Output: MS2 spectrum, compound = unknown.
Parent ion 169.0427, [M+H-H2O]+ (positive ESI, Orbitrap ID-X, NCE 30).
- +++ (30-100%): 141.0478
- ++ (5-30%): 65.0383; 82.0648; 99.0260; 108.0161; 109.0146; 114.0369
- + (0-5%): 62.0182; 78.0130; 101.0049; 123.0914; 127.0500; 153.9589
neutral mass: 186.0463
fragments: 141.0478 C6H9N2S+, 114.0369 C5H8NS+
neutral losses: CO (carbon monoxide) to 141.0478
formula: C7H10N2O2S
rdbe: 4
smiles: CC(C)c1sc(N)nc1C(=O)O
name: 2-amino-5-isopropylthiazole-4-carboxylic acid
